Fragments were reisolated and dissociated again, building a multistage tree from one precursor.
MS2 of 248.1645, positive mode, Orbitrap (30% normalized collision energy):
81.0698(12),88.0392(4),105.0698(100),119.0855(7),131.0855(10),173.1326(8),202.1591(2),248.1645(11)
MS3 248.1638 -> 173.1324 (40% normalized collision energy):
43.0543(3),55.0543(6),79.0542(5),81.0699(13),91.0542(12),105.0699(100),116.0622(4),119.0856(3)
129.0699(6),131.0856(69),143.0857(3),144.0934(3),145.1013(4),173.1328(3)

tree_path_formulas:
C15H22NO2+ -(C2H5NO2)-> C13H17+
Ionization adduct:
[M+H]+
What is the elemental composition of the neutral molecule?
C15H21NO2
Canonical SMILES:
Cc1ccc(C2C(C)CCCN2CC(=O)O)cc1
